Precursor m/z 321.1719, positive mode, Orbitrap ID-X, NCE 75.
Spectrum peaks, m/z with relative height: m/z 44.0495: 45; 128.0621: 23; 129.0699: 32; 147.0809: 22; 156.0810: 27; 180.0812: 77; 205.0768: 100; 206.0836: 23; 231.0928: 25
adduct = [M+H]+
formula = C19H20N4O
fragments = 231.0928 C16H11N2+, 206.0836 C14H10N2+, 205.0768 C14H9N2+, 129.0699 C10H9+, 128.0621 C10H8+, 44.0495 C2H6N+
smiles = c1cc(C(N)=O)c2nn(-c3ccc(C4CCCNC4)cc3)cc2c1
name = Niraparib
